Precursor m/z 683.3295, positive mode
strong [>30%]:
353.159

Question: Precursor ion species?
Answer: [2M+Na]+
Question: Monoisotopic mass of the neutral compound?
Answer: 330.1692
Question: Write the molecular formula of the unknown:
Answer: C17H22N4O3
Question: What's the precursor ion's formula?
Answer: C34H44N8NaO6+
Question: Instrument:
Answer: Bruker timsTOF Pro 2
Question: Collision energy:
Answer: stepped 20/40/60 eV
Question: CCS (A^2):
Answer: 258.0
